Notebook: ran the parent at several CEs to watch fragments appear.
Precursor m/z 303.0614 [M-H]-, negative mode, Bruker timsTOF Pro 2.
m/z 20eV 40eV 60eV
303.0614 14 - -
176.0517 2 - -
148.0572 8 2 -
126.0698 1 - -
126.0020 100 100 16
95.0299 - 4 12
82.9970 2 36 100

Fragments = 126.0020 C5H4NOS-, 95.0299 C6H4F-
Formula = C15H13FN2O2S
Name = N2-(6-fluoro-2,3-dihydro-1H-inden-1-yl)thiophene-2,4-dicarboxamide
Smiles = NC(=O)c1csc(C(=O)NC2CCc3ccc(F)cc32)c1
